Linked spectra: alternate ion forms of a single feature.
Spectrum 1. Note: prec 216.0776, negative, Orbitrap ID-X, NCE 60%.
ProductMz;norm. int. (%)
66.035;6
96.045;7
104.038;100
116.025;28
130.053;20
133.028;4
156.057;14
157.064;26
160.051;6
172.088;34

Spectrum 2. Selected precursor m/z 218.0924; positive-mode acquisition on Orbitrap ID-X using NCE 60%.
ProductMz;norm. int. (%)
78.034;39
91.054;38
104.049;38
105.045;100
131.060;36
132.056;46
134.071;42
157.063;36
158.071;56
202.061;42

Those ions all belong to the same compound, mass 217.0849 from 216.0776 as [M-H]-, 217.0851 from 218.0924 as [M+H]+.
{"formula": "C11H11N3O2", "fragments": "from the [M+H]+ precursor, 202.061 C10H8N3O2+, 158.071 C9H8N3+, 157.063 C9H7N3+, 134.071 C7H8N3+, 132.056 C7H6N3+", "smiles": "n1cc2c(C(=O)O)cc(C3CC3)nc2n1C"}
